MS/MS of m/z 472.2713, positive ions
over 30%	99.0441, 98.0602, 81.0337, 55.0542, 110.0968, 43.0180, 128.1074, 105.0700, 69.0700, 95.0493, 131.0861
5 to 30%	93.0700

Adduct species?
[M+H-2H2O]+
State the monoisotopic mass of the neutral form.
507.2832
Formula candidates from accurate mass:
C26H39F2N5OS (+1.6 ppm), C22H39F2N5O6 (-3.3 ppm), C27H41NO8 (+3.8 ppm), C20H39ClF5N7 (-4.8 ppm); 71 CHNOPSFCl formulas within 5 ppm
Assigned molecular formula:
C27H41NO8
Informative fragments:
69.0700 = prenyl cation
Is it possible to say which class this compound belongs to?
Lipids and lipid-like molecules / Fatty Acyls
Biosynthetic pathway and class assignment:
Fatty acids / Fatty amides
Canonical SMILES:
CC(=O)OC(C)C=CC(=O)NC1CC(C)C(CC=C(C)C=CC2OC(C)(O)CC3(CO3)C2O)OC1C
MS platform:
Orbitrap ID-X
Collision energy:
NCE 60%
